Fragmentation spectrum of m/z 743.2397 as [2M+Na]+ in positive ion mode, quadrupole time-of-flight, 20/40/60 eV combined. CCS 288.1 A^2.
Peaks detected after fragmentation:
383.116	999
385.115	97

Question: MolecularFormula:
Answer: C17H20N4O3S
